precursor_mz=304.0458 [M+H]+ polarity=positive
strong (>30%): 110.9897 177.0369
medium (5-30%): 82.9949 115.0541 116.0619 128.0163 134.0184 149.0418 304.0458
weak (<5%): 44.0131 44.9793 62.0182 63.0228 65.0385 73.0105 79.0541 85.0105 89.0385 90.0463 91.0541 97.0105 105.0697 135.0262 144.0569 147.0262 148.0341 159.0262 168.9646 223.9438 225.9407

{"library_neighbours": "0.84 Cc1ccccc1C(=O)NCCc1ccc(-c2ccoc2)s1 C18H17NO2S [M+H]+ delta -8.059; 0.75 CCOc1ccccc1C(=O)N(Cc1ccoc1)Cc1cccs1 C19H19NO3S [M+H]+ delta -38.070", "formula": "C15H13NO2S2", "smiles": "O=C(NCCc1ccc(-c2ccoc2)s1)c1ccsc1", "instrument": "Orbitrap ID-X, MSn scans merged into one pseudo-MS2", "collision_energy": "stepped or merged NCE 20/30/40/60"}
